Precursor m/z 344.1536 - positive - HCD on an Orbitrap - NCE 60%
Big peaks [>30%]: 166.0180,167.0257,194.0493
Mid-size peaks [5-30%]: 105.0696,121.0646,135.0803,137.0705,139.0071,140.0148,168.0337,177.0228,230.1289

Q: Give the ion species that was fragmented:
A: [M+H]+
Q: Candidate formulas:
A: C17H21N5OS (-1.0 ppm), C12H24F2N3O4P (-2.7 ppm), C18H22N3O2P (+4.0 ppm); 22 CHNOPSFCl formulas within 5 ppm
Q: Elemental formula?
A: C17H21N5OS
Q: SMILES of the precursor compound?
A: c1(C)ccc(C(C)C)c(OCCSc2nc3ncnc(N)c3[nH]2)c1
